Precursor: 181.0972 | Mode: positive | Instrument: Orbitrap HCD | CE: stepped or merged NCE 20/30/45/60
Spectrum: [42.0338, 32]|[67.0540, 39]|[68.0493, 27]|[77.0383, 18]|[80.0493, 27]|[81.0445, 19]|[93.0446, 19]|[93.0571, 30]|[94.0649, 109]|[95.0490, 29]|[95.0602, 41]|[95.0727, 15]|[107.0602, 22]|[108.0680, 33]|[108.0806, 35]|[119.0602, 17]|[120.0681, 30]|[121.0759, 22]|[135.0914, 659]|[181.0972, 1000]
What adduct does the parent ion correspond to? [M+H]+
Deduce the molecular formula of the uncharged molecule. C9H12N2O2
Which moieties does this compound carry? carboxylic acid, pyrazole
SMILES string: C1Cc2nn(C)cc2C(C(=O)O)C1
